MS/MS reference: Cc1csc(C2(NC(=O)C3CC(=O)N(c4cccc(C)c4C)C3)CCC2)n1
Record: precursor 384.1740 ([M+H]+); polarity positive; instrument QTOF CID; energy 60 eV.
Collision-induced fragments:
# > 30 %
137.0298 152.0531
# 5–30 %
112.0220 119.0734 134.0967 150.0377
# ≤ 5 %
100.0219 105.0705 111.0268 118.0655 124.0221 136.0219 141.0485
